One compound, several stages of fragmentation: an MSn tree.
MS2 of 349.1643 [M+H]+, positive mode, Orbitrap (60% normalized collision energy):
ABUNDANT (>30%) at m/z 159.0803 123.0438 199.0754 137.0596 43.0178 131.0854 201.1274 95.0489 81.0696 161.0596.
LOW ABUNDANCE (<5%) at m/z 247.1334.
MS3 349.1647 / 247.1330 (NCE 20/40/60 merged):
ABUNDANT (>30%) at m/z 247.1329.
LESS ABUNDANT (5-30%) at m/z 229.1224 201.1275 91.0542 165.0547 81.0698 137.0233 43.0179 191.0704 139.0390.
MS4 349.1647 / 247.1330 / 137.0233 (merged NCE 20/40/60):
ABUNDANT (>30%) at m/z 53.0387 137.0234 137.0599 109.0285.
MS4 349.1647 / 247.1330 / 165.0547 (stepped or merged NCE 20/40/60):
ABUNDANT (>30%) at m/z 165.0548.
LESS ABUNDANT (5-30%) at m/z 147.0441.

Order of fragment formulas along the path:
C19H25O6+, minus C4H6O3 gives C15H19O3+, minus C8H14 gives C7H5O3+
C19H25O6+, minus C4H6O3 gives C15H19O3+, minus C6H10 gives C9H9O3+
1. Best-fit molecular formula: C19H24O6
2. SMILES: CC(=O)OC1CCC(C)C2(C)C(OC(C)=O)c3c(C)coc3C(=O)C12
